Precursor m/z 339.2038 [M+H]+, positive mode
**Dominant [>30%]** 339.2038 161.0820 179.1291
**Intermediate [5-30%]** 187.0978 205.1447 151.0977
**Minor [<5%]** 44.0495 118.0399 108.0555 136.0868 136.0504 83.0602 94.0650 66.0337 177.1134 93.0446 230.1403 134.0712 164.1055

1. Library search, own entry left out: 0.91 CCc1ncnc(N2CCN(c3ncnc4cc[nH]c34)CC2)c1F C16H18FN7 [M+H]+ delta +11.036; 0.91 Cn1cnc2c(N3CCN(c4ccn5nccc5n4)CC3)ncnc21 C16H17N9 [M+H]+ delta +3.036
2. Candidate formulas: C17H22N8 (-0.6 ppm), C14H28F2N4OS (+3.9 ppm), C16H26F4N2O (-4.7 ppm); 13 CHNOPSFCl formulas within 5 ppm
3. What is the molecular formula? C17H22N8
4. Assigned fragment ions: 187.0978 C10H11N4+, 179.1291 C9H15N4+, 161.0820 C8H9N4+
5. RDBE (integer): 11
6. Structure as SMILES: CCNc1cc(C)nc(N2CCN(c3ncnc4[nH]ccc34)CC2)n1
7. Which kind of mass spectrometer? Orbitrap ID-X
8. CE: NCE 20/45/60 merged
